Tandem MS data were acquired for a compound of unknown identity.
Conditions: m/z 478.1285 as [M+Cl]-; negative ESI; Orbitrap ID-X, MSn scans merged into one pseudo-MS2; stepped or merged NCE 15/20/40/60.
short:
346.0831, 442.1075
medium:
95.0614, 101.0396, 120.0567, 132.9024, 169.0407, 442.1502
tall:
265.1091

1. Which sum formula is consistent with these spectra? C24H21N5O4
2. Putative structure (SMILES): Cc1cc(C)n(-c2nc(-c3ccccc3)cc(=O)n2CC(=O)Nc2ccc3c(c2)OCO3)n1
